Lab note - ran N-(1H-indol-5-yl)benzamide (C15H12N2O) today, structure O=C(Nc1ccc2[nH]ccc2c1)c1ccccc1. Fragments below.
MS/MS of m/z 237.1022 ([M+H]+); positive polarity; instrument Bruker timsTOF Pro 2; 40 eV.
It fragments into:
[
131.061[75] C8H7N2+
116.051[67] C8H6N+
105.034[999] C7H5O+
104.051[25] C7H6N+
77.040[824] C6H5+
]
